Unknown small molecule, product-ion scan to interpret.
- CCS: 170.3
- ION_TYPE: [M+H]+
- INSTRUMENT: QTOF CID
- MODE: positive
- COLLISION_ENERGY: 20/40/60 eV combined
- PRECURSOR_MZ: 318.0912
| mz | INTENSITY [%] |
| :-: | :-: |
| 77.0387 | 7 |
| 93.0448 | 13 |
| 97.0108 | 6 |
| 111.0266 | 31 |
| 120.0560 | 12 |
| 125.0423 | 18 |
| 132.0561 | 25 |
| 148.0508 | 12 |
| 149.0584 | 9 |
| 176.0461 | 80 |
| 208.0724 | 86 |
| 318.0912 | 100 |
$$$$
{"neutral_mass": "317.0834", "precursor_ion": "C15H16N3O3S+", "fragments": "208.0724 C9H10N3O3+; 176.0461 C8H6N3O2+; 132.0561 C7H6N3+; 120.0560 C6H6N3+; 111.0266 C6H7S+", "formula": "C15H15N3O3S", "rdbe": "10", "groups": "ester; methoxy; pyridine; thiophene; pyrazole", "smiles": "COc1c(C(=O)OCCc2ccsc2)cnc2c1cnn2C"}
